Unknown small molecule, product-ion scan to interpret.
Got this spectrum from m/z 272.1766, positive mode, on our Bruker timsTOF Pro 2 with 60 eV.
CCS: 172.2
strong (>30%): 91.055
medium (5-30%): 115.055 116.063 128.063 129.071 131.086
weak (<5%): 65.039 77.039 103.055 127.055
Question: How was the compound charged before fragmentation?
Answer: [M+H]+
Question: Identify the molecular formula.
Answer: C16H21N3O
Question: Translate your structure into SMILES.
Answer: CC(=Cc1ccccc1)CN1CCN2C(=O)NCC2C1
Question: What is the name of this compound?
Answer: 7-(2-methyl-3-phenylprop-2-en-1-yl)-octahydroimidazo[1,5-a]pyrazin-3-one
